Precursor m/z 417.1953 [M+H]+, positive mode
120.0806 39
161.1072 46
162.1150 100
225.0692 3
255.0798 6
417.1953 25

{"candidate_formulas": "C21H28N4O3S (-0.5 ppm), C14H22F6N8 (+2.1 ppm), C19H33N2O4PS (-4.4 ppm); 62 CHNOPSFCl formulas within 5 ppm", "formula": "C21H28N4O3S", "smiles": "CC(C)CN1CCn2cc(S(=O)(=O)N3CCN(c4ccccc4)CC3)cc2C1=O", "name": "2-(2-METHYLPROPYL)-7-[(4-PHENYLPIPERAZIN-1-YL)SULFONYL]-1H,2H,3H,4H-PYRROLO[1,2-A]PYRAZIN-1-ONE", "instrument": "Orbitrap ID-X", "collision_energy": "30% (normalized)"}
